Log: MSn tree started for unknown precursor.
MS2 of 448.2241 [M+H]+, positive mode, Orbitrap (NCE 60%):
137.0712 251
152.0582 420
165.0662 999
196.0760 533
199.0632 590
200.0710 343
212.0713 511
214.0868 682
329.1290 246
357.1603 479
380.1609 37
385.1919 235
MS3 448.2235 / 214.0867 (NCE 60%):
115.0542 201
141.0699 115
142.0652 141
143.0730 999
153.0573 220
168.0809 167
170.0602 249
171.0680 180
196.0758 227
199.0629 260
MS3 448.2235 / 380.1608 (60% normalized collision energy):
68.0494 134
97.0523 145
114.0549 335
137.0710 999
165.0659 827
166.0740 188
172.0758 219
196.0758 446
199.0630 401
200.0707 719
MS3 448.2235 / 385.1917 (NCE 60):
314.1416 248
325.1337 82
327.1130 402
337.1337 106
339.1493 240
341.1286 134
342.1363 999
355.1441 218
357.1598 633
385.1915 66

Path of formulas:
C26H30N3O4+, minus C13H18N2O2 gives C13H12NO2+
C26H30N3O4+, minus C5H8 gives C21H22N3O4+
C26H30N3O4+, minus CH5NO2 gives C25H25N2O2+
{"formula": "C26H29N3O4", "class": "Benzopyrans / 1-benzopyrans", "smiles": "CC1(C)C=Cc2c(ccc3c2N=C2C3(O)CC34NC(=O)C5(CCCN5C3=O)CC4C2(C)C)O1", "name": "Taichunamide H", "reported_from": "Aspergillus versicolor"}
